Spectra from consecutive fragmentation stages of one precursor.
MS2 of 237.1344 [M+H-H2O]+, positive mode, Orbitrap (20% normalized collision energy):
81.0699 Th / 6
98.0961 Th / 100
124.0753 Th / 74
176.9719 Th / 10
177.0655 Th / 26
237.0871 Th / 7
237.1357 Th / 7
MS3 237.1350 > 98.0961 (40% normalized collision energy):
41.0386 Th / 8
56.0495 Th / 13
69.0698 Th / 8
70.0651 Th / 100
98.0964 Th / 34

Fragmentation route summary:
C11H17N4O2+ -(C5H5N3O2)-> C6H12N+
What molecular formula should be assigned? C11H18N4O3
Structure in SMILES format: Cc1nc(CNC(=O)N2CCCC(C)(O)C2)no1
